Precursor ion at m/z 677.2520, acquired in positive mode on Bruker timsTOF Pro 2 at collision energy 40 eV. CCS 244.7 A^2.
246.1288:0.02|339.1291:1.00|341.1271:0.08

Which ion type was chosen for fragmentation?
[2M+H]+
Which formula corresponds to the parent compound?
C15H19FN4O2S
Translate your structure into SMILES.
CCS(=O)(=O)Nc1cc(-c2nnc3n2CCCCC3)ccc1F
